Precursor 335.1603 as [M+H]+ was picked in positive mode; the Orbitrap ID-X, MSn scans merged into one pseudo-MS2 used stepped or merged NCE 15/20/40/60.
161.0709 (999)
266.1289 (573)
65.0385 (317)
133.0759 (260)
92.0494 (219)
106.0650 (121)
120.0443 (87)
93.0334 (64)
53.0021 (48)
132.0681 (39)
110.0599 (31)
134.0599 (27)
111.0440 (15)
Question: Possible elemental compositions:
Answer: C15H24F2N2O2S (+1.1 ppm), C18H26N2S2 (-2.1 ppm), C10H19F5N6O (-3.1 ppm), C18H18N6O (-3.5 ppm); 25 CHNOPSFCl formulas within 5 ppm
Question: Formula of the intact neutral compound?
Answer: C18H18N6O
Question: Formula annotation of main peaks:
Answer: 266.1289 C16H16N3O+, 161.0709 C9H9N2O+, 133.0759 C8H9N2+
Question: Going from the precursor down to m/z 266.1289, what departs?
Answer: C2H3N3
Question: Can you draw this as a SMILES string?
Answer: Cc1ncc(C(=O)Nc2ccc(Cn3cncn3)cc2)c(C2CC2)n1
